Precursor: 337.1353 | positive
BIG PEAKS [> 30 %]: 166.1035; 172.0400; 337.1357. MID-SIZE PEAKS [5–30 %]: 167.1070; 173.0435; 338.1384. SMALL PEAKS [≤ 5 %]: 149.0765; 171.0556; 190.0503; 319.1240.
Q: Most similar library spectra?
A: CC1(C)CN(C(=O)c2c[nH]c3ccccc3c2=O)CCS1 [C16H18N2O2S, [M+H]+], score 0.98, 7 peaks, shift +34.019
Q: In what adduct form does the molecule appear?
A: [M+H]+
Q: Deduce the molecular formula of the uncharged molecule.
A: C20H17FN2O2
Q: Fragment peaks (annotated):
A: 172.0400 C10H6NO2+; 166.1035 C10H13FN+; 149.0765 C10H10F+
Q: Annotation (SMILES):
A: c1(=O)c(C(=O)N2CCc3cc(F)ccc3C2C)c[nH]c2ccccc12
Q: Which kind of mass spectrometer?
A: Bruker timsTOF Pro 2
Q: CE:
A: 20 eV
Q: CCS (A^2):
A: 179.4
